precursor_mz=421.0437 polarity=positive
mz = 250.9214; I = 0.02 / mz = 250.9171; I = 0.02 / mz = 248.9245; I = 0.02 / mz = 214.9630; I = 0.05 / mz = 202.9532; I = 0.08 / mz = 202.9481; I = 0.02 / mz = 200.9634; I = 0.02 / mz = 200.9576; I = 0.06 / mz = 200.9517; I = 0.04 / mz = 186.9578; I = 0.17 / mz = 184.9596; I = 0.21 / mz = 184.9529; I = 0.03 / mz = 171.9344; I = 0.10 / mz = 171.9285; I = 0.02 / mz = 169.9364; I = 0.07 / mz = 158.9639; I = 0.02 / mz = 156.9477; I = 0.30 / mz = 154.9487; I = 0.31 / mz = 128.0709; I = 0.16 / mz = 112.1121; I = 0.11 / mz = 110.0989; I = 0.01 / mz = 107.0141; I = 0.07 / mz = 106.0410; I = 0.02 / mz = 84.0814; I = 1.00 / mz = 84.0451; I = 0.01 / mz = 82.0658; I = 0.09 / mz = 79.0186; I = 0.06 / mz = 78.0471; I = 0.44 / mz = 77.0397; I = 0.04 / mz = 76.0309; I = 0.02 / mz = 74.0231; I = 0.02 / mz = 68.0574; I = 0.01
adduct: [M+H]+
neutral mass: 420.0355
formula: C15H21BrN2O5S
groups: methoxy, sulfonamide, carbamate, benzene ring, piperidine, aryl bromide
smiles: CCOC(=O)N1CCC(NS(=O)(=O)c2ccc(OC)c(Br)c2)CC1
instrument: Bruker timsTOF Pro 2
collision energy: 60 eV
ccs: 185.4
